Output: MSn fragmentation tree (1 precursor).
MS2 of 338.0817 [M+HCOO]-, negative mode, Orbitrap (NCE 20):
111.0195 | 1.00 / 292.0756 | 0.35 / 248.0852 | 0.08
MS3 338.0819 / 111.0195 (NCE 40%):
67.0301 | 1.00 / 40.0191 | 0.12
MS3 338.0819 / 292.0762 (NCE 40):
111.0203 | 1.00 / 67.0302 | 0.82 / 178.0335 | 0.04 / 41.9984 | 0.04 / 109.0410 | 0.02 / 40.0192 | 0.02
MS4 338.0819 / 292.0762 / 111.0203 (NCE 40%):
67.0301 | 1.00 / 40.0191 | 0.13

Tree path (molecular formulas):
C14H16N3O5S-, minus C10H13NO3S gives C4H3N2O2-
C14H16N3O5S-, minus CH2O2 gives C13H14N3O3S-, minus C9H11NOS gives C4H3N2O2-
formula: C13H15N3O3S
smiles: CCc1ccc(C(=O)NCCn2cnc(C(=O)O)c2)s1
